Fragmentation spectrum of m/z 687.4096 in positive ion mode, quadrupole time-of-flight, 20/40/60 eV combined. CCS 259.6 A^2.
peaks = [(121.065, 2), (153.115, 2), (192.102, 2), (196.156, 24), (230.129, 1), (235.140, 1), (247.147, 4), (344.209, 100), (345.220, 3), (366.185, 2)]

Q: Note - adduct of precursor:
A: [2M+H]+
Q: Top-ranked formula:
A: C18H25N5O2
Q: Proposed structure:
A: CCc1nc(CN2CCN(C(=O)Cc3ccc(OC)cc3)CC2)n[nH]1
